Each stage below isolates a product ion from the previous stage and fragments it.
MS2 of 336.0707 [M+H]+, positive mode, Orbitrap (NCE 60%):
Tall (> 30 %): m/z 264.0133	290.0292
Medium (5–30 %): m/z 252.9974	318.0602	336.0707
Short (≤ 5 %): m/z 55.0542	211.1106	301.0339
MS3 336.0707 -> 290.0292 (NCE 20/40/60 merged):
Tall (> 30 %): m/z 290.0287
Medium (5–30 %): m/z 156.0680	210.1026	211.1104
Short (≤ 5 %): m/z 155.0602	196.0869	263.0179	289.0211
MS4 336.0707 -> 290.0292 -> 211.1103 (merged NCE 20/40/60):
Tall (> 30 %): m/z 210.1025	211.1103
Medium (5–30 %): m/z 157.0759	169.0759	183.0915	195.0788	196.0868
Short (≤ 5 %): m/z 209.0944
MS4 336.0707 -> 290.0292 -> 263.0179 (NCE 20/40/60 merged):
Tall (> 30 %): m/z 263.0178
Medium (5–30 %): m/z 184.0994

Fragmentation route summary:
C15H19BrN3O+ -(C2H6O)-> C13H13BrN3+ -(Br)-> C13H13N3+
C15H19BrN3O+ -(C2H6O)-> C13H13BrN3+ -(CHN)-> C12H12BrN2+
{"formula": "C15H18BrN3O", "smiles": "Cc1nc2nc(N3CCC(O)CC3)ccc2c(C)c1Br"}
